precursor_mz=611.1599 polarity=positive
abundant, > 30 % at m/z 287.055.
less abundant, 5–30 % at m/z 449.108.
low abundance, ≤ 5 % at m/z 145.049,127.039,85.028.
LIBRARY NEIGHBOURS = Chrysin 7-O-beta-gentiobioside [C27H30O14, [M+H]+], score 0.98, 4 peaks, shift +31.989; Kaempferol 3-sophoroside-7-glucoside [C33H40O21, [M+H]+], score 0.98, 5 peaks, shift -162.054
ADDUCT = [M+H]+
CANDIDATE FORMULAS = C27H30O16 (-1.2 ppm), C23H35ClN4O9S2 (-1.3 ppm), C23H30Cl2F6N4O4 (-3.6 ppm), C20H30Cl2FN10O5P (+4.4 ppm); 514 CHNOPSFCl formulas within 5 ppm
FORMULA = C27H30O16
FRAGMENTS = 449.108 C21H21O11+; 287.055 C15H11O6+; 145.049 C6H9O4+; 85.028 C4H5O2+
CLASS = Flavonoids
NAME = Kaempferol 3,7-diglucoside
SMILES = c1c(OC2OC(CO)C(O)C(O)C2O)cc(O)c2c(=O)c(OC3OC(CO)C(O)C(O)C3O)c(-c3ccc(O)cc3)oc12
REPORTED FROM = Vicia faba, Trigonella foenum-graecum, Wisteria floribunda, among others
INSTRUMENT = Orbitrap ID-X
COLLISION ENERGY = 20% (normalized)
